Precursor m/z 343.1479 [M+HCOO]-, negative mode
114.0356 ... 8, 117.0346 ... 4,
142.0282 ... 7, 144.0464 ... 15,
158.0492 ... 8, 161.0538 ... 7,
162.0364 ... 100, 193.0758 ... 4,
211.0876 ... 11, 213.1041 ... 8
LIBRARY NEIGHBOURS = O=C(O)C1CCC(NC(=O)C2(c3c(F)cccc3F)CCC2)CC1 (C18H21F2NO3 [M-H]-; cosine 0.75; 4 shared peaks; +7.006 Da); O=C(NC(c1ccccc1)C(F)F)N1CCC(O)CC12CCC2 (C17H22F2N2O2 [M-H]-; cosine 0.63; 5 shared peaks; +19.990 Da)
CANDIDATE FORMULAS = C16H24FO2P (-0.3 ppm), C15H20F2N2O2 (+1.4 ppm), C10H18N8O3 (-1.6 ppm), C11H27N2O3PS (+5.7 ppm), C10H23FN4O3S (+7.4 ppm); 25 CHNOPSFCl formulas within 10 ppm
FORMULA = C15H20F2N2O2
PRECURSOR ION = C16H21F2N2O4-
FRAGMENTS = 211.0876 C13H11N2O-; 162.0364 C9H5FNO-; 161.0538 C6H7F2N2O-; 142.0282 C9H4NO-; 117.0346 C8H5O-
SMILES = CCOC1(C)CC1NC(=O)NC(c1ccccc1)C(F)F
INSTRUMENT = Bruker timsTOF Pro 2
COLLISION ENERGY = 40 eV
CCS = 177.7
